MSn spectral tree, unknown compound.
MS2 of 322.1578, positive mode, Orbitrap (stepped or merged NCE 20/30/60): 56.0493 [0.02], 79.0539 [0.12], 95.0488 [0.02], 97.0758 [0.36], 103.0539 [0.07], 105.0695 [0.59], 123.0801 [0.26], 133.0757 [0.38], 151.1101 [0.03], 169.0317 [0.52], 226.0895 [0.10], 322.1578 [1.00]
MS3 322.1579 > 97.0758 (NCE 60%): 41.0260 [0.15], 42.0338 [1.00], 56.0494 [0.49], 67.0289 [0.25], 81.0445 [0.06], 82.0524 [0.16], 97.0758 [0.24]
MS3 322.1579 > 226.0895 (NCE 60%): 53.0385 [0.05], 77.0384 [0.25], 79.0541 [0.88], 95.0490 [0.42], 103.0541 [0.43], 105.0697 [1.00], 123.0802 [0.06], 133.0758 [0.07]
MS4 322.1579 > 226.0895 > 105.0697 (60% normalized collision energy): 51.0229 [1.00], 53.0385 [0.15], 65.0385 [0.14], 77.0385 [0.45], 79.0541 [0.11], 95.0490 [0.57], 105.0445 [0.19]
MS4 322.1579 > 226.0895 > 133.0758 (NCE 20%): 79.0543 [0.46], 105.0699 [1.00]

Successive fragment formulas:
C16H24N3O2S+ -(C11H15NO2S)-> C5H9N2+
C16H24N3O2S+ -(C5H8N2)-> C11H16NO2S+ -(C3H7NO2S)-> C8H9+
{"adduct": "[M+H]+", "formula": "C16H23N3O2S", "smiles": "Cc1cc(C)n(C(C)CNS(=O)(=O)c2ccc(C)c(C)c2)n1"}
